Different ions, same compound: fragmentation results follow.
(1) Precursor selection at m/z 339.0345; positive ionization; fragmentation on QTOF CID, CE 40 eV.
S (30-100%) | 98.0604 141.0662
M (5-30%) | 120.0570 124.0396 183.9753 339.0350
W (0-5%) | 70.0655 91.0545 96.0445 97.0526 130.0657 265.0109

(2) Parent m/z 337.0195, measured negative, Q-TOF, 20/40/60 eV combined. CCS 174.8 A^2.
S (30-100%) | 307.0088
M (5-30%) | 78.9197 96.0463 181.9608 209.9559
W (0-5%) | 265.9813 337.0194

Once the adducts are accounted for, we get 338.0272 from 339.0345 as [M+H]+, 338.0268 from 337.0195 as [M-H]-.
Formula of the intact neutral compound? C14H15BrN2O3
For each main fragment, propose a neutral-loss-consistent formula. from the [M-H]- precursor, 307.0088 C13H12BrN2O2-, 209.9559 C8H5BrNO-, 181.9608 C7H5BrN-, 96.0463 C5H6NO-, 78.9197 Br-
Identity: N-[1-(4-bromophenyl)-2-hydroxyethyl]-2,4-dimethyl-1,3-oxazole-5-carboxamide
Structure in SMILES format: Cc1nc(C)c(C(=O)NC(CO)c2ccc(Br)cc2)o1
